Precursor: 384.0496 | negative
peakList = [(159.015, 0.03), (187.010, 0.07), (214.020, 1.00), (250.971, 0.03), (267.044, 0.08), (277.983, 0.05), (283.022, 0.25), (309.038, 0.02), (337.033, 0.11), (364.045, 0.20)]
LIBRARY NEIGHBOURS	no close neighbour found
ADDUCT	[M-H]-
CANDIDATE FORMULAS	C15H16FN3O4S2 (+0.6 ppm), C15H8F5N5O2 (-7.6 ppm), C16H6F3N7O2 (+8.8 ppm); 177 CHNOPSFCl formulas within 10 ppm
FORMULA	C15H16FN3O4S2
FRAGMENTS	364.045 C15H14N3O4S2-; 337.033 C14H13N2O4S2-; 283.022 C11H11N2O3S2-
GROUPS	amide; sulfonamide; benzene ring; morpholine; thiazole; aryl fluoride
SMILES	n1cscc1CC(=O)Nc1cc(S(=O)(=O)N2CCOCC2)ccc1F
INSTRUMENT	Bruker timsTOF Pro 2
COLLISION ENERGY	40 eV
CCS	186.7
